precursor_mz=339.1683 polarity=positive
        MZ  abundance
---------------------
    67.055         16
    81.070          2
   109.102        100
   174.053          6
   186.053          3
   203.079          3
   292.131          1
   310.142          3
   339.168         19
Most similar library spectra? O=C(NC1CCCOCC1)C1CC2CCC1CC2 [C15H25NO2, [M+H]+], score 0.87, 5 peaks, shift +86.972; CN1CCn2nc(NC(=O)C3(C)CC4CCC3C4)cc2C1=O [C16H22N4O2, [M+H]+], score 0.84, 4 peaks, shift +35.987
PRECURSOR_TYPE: [M+H]+
Calculate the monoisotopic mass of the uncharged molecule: 338.1606
Identify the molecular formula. C18H21F3N2O
Precursor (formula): C18H22F3N2O+
What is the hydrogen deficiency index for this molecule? 8
Which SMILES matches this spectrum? CC1(C(=O)N2CCc3ncc(C(F)(F)F)cc3C2)CC2CCC1C2
Name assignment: 6-{2-methylbicyclo[2.2.1]heptane-2-carbonyl}-3-(trifluoromethyl)-5,6,7,8-tetrahydro-1,6-naphthyridine
Instrument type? Bruker timsTOF Pro 2
Which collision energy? 40 eV
CCS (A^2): 179.3
